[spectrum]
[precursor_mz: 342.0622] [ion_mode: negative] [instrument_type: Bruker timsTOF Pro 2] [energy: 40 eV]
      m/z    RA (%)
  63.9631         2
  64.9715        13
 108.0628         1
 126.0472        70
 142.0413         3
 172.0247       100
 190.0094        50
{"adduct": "[M-H]-", "neutral_mass": "343.0690", "precursor_ion": "C15H14F2NO4S-", "formula": "C15H15F2NO4S", "groups": "carboxylic acid, sulfonamide, benzene ring", "smiles": "CCN(CC(F)F)S(=O)(=O)c1cccc2c(C(=O)O)cccc12", "name": "5-[(2,2-difluoroethyl)(ethyl)sulfamoyl]naphthalene-1-carboxylic acid"}
